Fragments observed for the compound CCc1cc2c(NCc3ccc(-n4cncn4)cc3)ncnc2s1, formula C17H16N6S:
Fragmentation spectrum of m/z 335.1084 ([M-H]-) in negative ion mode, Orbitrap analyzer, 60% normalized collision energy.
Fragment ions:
S (> 30 %): 68.0248 [C2H2N3-] 117.0453 144.0561 [C8H6N3-] 150.0250 [C7H6N2S-]. M (5–30 %): 81.9752 132.0448 135.0016 [C6H3N2S-] 136.0220 142.0404 [C8H4N3-] 143.0483 [C8H5N3-] 152.0510 162.0124 [C7H4N3S-] 163.0329 [C8H7N2S-] 175.0200 [C8H5N3S-] 176.0281 [C8H6N3S-].
